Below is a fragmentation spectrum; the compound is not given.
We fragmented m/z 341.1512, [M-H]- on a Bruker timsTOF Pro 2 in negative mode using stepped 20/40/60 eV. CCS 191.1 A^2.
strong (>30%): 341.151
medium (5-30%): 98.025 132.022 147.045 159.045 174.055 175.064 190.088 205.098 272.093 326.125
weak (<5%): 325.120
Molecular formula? C19H22N2O4. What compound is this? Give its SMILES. N1(C2CC2)CC(C(=O)NC(C)c2cc3cccc(OC)c3o2)CC1=O.
